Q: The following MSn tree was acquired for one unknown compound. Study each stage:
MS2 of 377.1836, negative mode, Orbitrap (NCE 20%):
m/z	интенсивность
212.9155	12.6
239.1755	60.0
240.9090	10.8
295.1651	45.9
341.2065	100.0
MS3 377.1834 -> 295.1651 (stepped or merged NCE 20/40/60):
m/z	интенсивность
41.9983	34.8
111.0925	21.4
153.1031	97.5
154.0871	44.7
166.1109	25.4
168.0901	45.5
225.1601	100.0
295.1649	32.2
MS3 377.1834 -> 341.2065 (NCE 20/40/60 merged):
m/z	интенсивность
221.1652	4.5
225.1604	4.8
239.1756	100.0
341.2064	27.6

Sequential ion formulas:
C17H30ClN2O5- -(C2H7ClO)-> C15H23N2O4-
C17H30ClN2O5- -(ClH)-> C17H29N2O5-
Name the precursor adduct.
[M+Cl]-
Determine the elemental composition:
C17H30N2O5
Inferred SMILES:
CCOC(=O)C1OC1C(=O)NC(CC(C)C)C(=O)NCCC(C)C
What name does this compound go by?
Aloxistatin
